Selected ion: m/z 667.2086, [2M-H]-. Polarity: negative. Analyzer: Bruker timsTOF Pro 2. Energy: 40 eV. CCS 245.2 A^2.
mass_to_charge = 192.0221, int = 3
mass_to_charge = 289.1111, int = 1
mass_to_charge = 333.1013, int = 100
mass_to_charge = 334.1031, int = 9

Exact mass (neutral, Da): 334.1084. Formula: C17H19ClN2O3. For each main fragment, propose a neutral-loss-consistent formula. 333.1013 C17H18ClN2O3-, 192.0221 C10H7ClNO-. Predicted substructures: carboxylic acid, tertiary amine, benzene ring, piperidine, aryl chloride. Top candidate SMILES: Cc1nc(CN2CCCCC2C(=O)O)oc1-c1ccc(Cl)cc1.
